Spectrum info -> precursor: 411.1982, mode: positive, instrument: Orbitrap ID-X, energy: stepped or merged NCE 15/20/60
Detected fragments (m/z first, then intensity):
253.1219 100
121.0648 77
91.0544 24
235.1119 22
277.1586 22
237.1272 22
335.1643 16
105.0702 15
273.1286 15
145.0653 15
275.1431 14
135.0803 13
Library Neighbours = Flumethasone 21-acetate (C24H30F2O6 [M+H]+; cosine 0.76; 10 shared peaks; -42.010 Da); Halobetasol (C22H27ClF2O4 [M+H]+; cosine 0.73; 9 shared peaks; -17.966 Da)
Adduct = [M+H]+
Neutral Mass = 410.1905
Candidate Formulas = C17H34N2O5S2 (0.0 ppm), C18H24F6N4 (+1.0 ppm), C22H28F2O5 (+1.1 ppm), C20H25F3N4O2 (-5.0 ppm); 56 CHNOPSFCl formulas within 5 ppm
Formula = C22H28F2O5
Fragments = 253.1219 C17H17O2+; 121.0648 C8H9O+; 91.0544 C7H7+
Groups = ketone, alcohol, steroid-type tetracycle
Smiles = CC1CC2C3CC(F)C4=CC(=O)C=CC4(C)C3(F)C(O)CC2(C)C1(O)C(=O)CO
